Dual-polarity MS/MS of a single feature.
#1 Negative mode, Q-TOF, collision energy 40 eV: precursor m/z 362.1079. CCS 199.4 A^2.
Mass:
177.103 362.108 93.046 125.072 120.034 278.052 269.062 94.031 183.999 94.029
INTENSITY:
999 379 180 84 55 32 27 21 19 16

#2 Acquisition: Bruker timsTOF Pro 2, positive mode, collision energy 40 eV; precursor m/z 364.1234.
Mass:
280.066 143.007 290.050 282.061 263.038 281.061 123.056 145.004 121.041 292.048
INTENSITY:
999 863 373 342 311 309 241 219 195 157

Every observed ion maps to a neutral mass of 363.1152 from 362.1079 as [M-H]-, 363.1161 from 364.1234 as [M+H]+.
FORMULA: C18H19ClFN3O2
FRAGMENTS: from the [M-H]- precursor, 278.052 C13H10ClFN3O-; 177.103 C10H13N2O-
SMILES: c1nc(NC(=O)C(C)(C)C)ccc1C(=O)NCc1ccc(F)c(Cl)c1
